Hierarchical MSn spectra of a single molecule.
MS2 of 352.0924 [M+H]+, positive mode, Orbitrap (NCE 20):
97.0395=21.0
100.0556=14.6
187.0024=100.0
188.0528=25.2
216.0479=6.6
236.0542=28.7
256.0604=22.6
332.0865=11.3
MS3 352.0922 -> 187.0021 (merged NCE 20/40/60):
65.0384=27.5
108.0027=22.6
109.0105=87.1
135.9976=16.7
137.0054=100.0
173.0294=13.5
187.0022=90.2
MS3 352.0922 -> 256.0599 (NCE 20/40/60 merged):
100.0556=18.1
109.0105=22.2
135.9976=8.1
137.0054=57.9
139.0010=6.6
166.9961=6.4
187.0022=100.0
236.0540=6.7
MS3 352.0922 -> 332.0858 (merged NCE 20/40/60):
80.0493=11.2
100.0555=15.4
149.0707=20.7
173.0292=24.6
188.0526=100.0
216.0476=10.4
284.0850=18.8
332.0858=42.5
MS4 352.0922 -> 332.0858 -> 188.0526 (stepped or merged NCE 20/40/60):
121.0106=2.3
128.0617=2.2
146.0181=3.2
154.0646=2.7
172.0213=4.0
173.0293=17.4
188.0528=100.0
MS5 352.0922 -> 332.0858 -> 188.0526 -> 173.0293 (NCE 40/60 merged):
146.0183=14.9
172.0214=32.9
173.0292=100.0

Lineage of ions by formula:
C16H16F2N3O2S+ -(C8H11N3O)-> C8H5F2OS+
C16H16F2N3O2S+ -(C4H4N2O)-> C12H12F2NOS+
C16H16F2N3O2S+ -(FH)-> C16H15FN3O2S+ -(C5H5FN2O2)-> C11H10NS+ -(CH3)-> C10H7NS+
1. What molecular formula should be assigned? C16H15F2N3O2S
2. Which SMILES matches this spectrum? N1(C(=O)c2ccccc2SC(F)F)CCC(Oc2ccncn2)C1
